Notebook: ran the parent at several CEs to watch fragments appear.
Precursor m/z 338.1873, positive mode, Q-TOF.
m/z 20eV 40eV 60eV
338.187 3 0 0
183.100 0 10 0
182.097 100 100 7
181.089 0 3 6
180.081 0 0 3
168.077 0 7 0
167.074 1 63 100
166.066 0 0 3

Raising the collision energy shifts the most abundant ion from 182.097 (C13H12N+) to 167.074 (C12H9N+).
Which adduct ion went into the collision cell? [M+H]+
Which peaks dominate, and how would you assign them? 182.097 C13H12N+; 167.074 C12H9N+
What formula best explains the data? C20H23N3O2
Structural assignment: CC(=O)N1CC(C(=O)N(C)C(c2ccc(C)cc2)c2ccccn2)C1
